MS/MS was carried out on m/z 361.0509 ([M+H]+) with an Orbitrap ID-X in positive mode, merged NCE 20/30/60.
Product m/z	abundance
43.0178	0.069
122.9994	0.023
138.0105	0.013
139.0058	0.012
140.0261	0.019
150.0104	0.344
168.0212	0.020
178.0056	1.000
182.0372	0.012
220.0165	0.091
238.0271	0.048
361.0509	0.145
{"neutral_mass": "360.0432", "candidate_formulas": "C17H5F5N4 (+0.5 ppm), C15H17ClO6S (+0.5 ppm), C18H14Cl2N2O2 (+1.1 ppm), C9H12F3N4O6P (-2.9 ppm); 77 CHNOPSFCl formulas within 5 ppm", "formula": "C18H14Cl2N2O2", "precursor_ion": "C18H15Cl2N2O2+", "rdbe": "12", "class": "Benzene and substituted derivatives / Anilides", "smiles": "Cc1onc(-c2ccccc2Cl)c1C(=O)N(C)c1ccc(Cl)cc1", "name": "TGR5 Receptor Agonist"}
